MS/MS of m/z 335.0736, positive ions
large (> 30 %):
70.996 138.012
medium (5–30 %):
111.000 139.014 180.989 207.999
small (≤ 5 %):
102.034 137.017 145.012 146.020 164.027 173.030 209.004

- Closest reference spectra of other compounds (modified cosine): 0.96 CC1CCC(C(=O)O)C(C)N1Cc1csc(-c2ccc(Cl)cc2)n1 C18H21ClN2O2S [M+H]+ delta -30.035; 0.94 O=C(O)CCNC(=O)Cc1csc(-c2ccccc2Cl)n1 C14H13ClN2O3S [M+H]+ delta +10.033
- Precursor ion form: [M+H]+
- What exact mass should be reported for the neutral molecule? 334.0655
- Determine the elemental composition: C15H15ClN4OS
- Major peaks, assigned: 207.999 C10H7ClNS+
- What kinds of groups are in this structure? tertiary amine, benzene ring, thiazole, aryl chloride
- Name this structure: {[2-(4-chlorophenyl)-1,3-thiazol-4-yl]methyl}(methyl)[(5-methyl-1,2,4-oxadiazol-3-yl)methyl]amine
- What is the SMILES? Cc1nc(CN(C)Cc2csc(-c3ccc(Cl)cc3)n2)no1
- Instrument: Bruker timsTOF Pro 2
- Collision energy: 60 eV
- CCS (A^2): 176.4
